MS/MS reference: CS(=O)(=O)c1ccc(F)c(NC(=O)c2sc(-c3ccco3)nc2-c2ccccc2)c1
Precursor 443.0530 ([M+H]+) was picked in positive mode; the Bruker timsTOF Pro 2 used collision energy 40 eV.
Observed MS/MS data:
# Product m/z  relative abundance  assignment
133.0112  12
135.0265  2
161.0064  2  C6H6FO2S+
200.0533  5  C12H10NS+
226.0327  8  C13H8NOS+
228.0475  16  C13H10NOS+
254.0275  100  C14H8NO2S+
256.0260  7
364.0668  11
415.0569  2  C20H16FN2O3S2+
443.0529  25  C21H16FN2O4S2+
CCS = 191.0
